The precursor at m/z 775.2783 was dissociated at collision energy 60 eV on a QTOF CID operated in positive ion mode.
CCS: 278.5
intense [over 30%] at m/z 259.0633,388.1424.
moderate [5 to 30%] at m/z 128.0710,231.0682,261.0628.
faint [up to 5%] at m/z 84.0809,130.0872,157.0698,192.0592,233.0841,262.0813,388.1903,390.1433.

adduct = [2M+H]+
formula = C20H22ClN3O3
fragments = 388.1424 C20H23ClN3O3+, 259.0633 C14H12ClN2O+, 231.0682 C13H12ClN2+, 130.0872 C6H12NO2+, 128.0710 C6H10NO2+
diagnostic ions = 84.0809 = tetrahydropyridinium (piperidine type)
groups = carboxylic acid; amide; benzene ring; piperidine; pyrazole; aryl chloride
smiles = Cc1ccc(-n2ncc(C(=O)N3CCC(C(=O)O)CC3)c2C2CC2)cc1Cl
name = 1-[1-(3-chloro-4-methylphenyl)-5-cyclopropyl-1H-pyrazole-4-carbonyl]piperidine-4-carboxylic acid
